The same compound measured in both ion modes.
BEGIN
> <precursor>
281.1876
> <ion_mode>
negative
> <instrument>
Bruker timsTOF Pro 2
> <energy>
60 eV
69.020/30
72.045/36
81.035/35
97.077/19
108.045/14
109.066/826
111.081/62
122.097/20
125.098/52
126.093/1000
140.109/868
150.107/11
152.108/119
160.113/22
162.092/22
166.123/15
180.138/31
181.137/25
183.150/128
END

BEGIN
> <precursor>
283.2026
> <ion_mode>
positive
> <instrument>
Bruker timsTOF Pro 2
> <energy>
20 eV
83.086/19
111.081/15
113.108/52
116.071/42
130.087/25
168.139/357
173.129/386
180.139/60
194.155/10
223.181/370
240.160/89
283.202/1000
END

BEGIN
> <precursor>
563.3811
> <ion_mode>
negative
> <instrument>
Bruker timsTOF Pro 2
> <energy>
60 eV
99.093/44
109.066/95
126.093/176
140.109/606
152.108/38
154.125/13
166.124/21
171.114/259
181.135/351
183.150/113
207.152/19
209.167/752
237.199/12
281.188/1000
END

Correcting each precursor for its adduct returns 282.1949 from 281.1876 as [M-H]-, 282.1953 from 283.2026 as [M+H]+, 282.1942 from 563.3811 as [2M-H]-.
- Identify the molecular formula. C15H26N2O3
- Product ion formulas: from the [2M-H]- precursor, 281.188 C15H25N2O3-, 209.167 C12H21N2O-, 181.135 C10H17N2O-, 171.114 C8H15N2O2-, 140.109 C8H14NO-
- Structure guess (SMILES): O=C(O)CCN1CCCN(C(=O)CC2CCCC2)CC1
